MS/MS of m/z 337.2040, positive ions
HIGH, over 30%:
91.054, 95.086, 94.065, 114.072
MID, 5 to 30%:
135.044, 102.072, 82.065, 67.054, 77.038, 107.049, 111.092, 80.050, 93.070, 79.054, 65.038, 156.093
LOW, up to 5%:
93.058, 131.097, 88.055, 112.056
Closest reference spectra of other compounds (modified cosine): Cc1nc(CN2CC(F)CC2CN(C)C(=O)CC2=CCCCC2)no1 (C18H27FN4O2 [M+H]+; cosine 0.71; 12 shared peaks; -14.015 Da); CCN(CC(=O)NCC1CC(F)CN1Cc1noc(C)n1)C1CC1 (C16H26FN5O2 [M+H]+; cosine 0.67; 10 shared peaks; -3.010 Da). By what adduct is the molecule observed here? [M+H]+. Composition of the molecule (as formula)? C17H25FN4O2. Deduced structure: Cc1nc(CN2CC(F)CC2CNC(=O)CC2=CCCCC2)no1. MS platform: Bruker timsTOF Pro 2. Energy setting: 60 eV. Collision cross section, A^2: 182.3.
